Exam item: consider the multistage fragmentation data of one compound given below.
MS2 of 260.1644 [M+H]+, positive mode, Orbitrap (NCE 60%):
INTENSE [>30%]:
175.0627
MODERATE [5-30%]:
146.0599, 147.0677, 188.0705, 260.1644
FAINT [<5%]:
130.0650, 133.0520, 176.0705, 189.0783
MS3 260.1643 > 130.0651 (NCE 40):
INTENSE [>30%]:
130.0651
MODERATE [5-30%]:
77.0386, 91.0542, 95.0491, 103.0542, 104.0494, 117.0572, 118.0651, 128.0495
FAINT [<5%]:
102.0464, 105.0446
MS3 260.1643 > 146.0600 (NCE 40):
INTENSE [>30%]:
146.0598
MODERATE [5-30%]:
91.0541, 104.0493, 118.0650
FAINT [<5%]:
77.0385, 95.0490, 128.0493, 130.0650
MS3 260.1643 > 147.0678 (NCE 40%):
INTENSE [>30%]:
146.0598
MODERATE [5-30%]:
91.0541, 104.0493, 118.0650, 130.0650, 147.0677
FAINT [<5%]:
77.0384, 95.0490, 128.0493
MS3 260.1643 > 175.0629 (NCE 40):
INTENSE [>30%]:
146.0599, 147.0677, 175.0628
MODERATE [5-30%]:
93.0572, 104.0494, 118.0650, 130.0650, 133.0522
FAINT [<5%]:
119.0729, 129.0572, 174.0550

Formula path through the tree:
C16H22NO2+ -(C7H14O2)-> C9H8N+
C16H22NO2+ -(C7H14O)-> C9H8NO+
C16H22NO2+ -(C7H13O)-> C9H9NO+
C16H22NO2+ -(C6H13)-> C10H9NO2+
{"formula": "C16H21NO2", "smiles": "CCCCCCCc1[nH]c2ccccc2c(=O)c1O", "name": "2-HEPTYL-3-HYDROXY-4-QUINOLONE", "reported_from": "Pseudomonas aeruginosa"}
